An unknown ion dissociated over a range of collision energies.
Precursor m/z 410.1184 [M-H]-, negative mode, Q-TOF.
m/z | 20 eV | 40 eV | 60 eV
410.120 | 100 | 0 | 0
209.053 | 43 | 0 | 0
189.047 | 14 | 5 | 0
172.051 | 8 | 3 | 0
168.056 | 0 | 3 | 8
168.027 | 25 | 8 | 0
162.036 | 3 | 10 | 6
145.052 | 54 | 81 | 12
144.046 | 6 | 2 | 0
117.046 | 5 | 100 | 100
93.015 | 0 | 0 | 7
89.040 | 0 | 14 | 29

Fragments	168.027 C8H4F2NO-; 162.036 C9H5FNO-; 145.052 C7H5N4-; 89.040 C7H5-
Formula	C19H15F2N7O2
Smiles	O=C(Cc1noc(Cn2nnc(-c3ccccc3)n2)n1)NCc1ccc(F)cc1F
